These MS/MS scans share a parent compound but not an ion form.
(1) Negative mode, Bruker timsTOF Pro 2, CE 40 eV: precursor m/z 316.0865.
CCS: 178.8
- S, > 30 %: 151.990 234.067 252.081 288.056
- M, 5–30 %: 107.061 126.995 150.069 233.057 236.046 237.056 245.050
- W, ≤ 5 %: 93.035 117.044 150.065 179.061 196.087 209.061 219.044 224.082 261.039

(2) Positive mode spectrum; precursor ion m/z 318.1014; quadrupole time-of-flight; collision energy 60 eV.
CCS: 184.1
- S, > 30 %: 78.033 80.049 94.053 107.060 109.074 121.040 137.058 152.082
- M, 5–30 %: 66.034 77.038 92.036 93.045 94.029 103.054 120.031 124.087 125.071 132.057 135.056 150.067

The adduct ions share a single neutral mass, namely 317.0938 from 316.0865 as [M-H]-, 317.0941 from 318.1014 as [M+H]+.
Question: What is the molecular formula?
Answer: C16H16ClN3O2
Question: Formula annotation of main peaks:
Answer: from the [M+H]+ precursor, 152.082 C7H10N3O+, 121.040 C6H5N2O+, 107.060 C6H7N2+, 80.049 C5H6N+, 78.033 C5H4N+
Question: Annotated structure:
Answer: CNc1cc(C(=O)NC2CCOc3c(Cl)cccc32)ccn1
Question: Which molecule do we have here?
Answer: N-(8-chloro-3,4-dihydro-2H-1-benzopyran-4-yl)-2-(methylamino)pyridine-4-carboxamide
